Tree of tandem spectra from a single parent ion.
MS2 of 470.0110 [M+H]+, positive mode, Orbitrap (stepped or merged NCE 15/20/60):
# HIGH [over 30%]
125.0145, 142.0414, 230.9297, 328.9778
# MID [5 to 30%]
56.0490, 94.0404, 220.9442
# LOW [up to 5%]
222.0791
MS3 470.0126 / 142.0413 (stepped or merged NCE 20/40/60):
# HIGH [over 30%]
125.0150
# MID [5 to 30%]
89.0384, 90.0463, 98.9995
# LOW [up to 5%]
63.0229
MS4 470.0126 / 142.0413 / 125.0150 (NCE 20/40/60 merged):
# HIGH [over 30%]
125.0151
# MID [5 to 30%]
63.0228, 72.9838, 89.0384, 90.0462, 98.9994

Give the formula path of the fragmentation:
C18H18ClIN3O2+, minus C11H9IN2O2 gives C7H9ClN+, minus H3N gives C7H6Cl+
Best-fit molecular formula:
C18H17ClIN3O2
Any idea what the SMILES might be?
CC(CC(=O)NCc1ccc(Cl)cc1)=NNC(=O)c1cccc(I)c1
